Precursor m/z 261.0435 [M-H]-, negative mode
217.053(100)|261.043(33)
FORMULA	C13H11ClN2O2
CLASS	Organoheterocyclic compounds > Pyridines and derivatives > Pyridinecarboxylic acids and derivatives
SMILES	Cc1c(Cl)cccc1Nc1ncccc1C(=O)O
NAME	Clonixin
INSTRUMENT	Orbitrap ID-X
COLLISION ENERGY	NCE 20
